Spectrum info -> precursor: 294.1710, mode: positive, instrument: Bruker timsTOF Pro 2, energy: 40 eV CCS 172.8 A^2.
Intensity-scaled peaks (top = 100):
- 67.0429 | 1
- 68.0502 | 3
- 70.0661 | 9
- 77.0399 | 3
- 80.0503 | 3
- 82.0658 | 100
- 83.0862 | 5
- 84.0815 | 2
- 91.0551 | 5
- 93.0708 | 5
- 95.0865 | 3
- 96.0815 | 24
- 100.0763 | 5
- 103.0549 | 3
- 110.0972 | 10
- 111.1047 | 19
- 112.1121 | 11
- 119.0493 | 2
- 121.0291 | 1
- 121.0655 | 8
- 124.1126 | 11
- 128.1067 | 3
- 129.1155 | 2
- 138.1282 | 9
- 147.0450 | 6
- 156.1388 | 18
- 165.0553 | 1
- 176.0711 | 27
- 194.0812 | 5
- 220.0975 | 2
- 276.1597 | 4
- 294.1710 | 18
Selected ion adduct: [M+H]+. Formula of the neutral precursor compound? C16H23NO4. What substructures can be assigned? carboxylic acid; alcohol; tertiary amine; benzene ring; piperidine. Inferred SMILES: CCC1(O)CCN(CCOc2cccc(C(=O)O)c2)CC1.
